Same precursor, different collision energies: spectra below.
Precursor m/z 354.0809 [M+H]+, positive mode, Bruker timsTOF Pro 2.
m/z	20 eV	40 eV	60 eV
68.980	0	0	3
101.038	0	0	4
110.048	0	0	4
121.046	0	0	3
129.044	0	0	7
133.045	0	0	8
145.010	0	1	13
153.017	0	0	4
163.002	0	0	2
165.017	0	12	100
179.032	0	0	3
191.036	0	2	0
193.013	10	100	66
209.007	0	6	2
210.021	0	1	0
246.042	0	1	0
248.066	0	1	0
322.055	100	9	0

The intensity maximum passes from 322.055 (C15H13FNO4S+) at low energy to 165.017 (C9H6FS+) at high energy.
1. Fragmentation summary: 322.055 C15H13FNO4S+, 165.017 C9H6FS+, 145.010 C9H5S+
2. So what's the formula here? C16H16FNO5S
3. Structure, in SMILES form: COCc1c(C(=O)N2CCOCC2C(=O)O)sc2cccc(F)c12
